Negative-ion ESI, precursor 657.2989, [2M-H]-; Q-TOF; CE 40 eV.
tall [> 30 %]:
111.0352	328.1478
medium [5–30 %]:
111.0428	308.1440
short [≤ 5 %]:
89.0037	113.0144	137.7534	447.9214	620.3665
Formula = C18H20FN3O2
Smiles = O=C(NCc1ccccc1OC1CCCC1)Nc1ccncc1F
Name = 1-{[2-(cyclopentyloxy)phenyl]methyl}-3-(3-fluoropyridin-4-yl)urea
